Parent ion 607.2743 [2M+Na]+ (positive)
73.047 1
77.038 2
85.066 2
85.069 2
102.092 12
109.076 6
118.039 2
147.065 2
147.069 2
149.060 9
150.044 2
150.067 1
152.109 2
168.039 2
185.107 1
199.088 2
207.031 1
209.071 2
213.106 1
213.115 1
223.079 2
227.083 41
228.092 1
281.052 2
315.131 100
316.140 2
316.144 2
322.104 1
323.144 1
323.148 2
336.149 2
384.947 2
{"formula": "C15H20N2O4", "rdbe": "7", "smiles": "O=C(NCc1ccc2c(c1)OCCO2)NCC1CCCO1", "instrument": "Bruker timsTOF Pro 2", "collision_energy": "60 eV", "ccs": "235.5"}
